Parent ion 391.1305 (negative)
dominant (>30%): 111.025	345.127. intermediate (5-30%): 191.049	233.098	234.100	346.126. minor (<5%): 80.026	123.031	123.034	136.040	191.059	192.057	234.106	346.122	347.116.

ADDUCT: [M+HCOO]-
FORMULA: C18H19FN2O4
FRAGMENTS: 345.127 C18H18FN2O4-, 136.040 C7H6NO2-, 111.025 C6H4FO-, 80.026 C5H4O-
GROUPS: amide; lactam; benzene ring; furan; aryl fluoride
SMILES: O(Cc1ccc(C(=O)NC2CCC(=O)N(C)C2)o1)c1ccc(F)cc1
INSTRUMENT: Bruker timsTOF Pro 2
COLLISION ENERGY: 20/40/60 eV combined
CCS: 194.0
